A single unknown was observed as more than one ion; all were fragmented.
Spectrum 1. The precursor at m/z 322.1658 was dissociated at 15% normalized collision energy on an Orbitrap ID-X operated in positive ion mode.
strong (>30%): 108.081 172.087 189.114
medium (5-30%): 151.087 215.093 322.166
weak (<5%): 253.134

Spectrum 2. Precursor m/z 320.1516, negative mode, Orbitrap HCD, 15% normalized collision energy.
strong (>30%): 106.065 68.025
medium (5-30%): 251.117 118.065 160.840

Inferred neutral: 321.1585 from 322.1658 as [M+H]+; 321.1589 from 320.1516 as [M-H]-
- Based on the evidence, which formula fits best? C18H19N5O
- Top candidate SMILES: Cc1cccc(NC(=O)NC(Cn2nccn2)c2ccccc2)c1
